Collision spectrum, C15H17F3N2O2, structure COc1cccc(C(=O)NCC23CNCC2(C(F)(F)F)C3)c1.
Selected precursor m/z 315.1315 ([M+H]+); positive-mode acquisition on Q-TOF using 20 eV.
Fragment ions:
> 30 %: [135.0447 [C8H7O2+] / 315.1322 [C15H18F3N2O2+]]
5–30 %: [152.0713 [C8H10NO2+] / 164.0688 [C7H9F3N+] / 297.1218 [C15H16F3N2O+]]
≤ 5 %: [144.0627 / 277.1149 [C15H15F2N2O+]]
CCS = 169.3
